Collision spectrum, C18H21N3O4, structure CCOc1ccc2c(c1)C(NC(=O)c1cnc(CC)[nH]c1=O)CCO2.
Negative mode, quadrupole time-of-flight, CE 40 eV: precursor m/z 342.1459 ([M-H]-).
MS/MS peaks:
123.0559:117 134.0241:79 135.0321:999 163.0635:184 164.0711:344 166.0619:172 285.0765:242 314.1162:175
